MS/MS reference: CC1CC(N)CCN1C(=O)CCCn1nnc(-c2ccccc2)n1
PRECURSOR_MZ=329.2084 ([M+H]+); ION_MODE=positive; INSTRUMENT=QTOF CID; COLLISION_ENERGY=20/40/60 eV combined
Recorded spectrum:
| m/z | rel. int. |
|---|---|
| 84.081 | 33 |
| 96.081 | 30 |
| 98.061 | 262 |
| 130.068 | 25 |
| 141.104 | 89 |
| 154.122 | 21 |
| 183.150 | 999 |
| 187.088 | 151 |
| 329.210 | 44 |
CCS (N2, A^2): 175.9
